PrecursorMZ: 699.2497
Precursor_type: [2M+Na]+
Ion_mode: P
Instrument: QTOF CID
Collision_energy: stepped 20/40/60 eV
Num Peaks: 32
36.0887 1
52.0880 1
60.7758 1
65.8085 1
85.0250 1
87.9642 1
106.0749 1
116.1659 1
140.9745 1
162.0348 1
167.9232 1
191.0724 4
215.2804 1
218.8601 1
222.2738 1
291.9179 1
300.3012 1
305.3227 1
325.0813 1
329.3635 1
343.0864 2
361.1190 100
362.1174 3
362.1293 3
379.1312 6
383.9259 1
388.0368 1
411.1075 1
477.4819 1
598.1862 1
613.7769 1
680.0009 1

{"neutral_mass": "338.1300", "formula": "C16H22N2O4S", "fragments": "361.1190 C16H22N2NaO4S+", "smiles": "CC1CN(C(=O)c2ccc(S(=O)(=O)NC3CC3)cc2)CCCO1", "name": "N-cyclopropyl-4-(2-methyl-1,4-oxazepane-4-carbonyl)benzene-1-sulfonamide"}
